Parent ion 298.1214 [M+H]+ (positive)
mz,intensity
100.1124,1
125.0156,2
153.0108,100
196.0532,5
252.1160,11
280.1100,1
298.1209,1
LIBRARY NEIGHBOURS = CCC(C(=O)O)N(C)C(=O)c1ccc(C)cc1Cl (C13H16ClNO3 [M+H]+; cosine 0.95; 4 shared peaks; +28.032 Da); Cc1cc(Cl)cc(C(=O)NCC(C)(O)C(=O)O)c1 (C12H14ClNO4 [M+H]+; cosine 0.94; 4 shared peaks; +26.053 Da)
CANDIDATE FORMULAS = C12H21ClFNO4 (-0.6 ppm), C15H20ClNO3 (+3.2 ppm), C14H20NO4P (+3.8 ppm), C13H22ClF2NS (+3.9 ppm), C8H16F5N3O3 (+9.9 ppm); 31 CHNOPSFCl formulas within 10 ppm
FORMULA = C15H20ClNO3
PRECURSOR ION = C15H21ClNO3+
FRAGMENTS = 252.1160 C14H19ClNO+; 196.0532 C10H11ClNO+; 153.0108 C8H6ClO+
GROUPS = carboxylic acid; amide; benzene ring; aryl chloride
SMILES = Cc1cccc(C(=O)NC(CC(C)(C)C)C(=O)O)c1Cl
INSTRUMENT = Bruker timsTOF Pro 2
COLLISION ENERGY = 20 eV
CCS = 167.8
